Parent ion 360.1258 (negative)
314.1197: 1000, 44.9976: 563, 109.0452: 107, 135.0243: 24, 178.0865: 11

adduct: [M+HCOO]-
neutral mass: 315.1271
formula: C18H18FNO3
precursor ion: C19H19FNO5-
fragments: 314.1197 C18H17FNO3-, 44.9976 CHO2-
neutral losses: CH2O2 (formic acid from the adduct) to 314.1197
groups: amide, benzene ring, aryl fluoride
smiles: O=C(Cc1ccc(F)cc1)Nc1cccc(C2OCCCO2)c1
instrument: Orbitrap ID-X
collision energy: NCE 15/20/60 merged
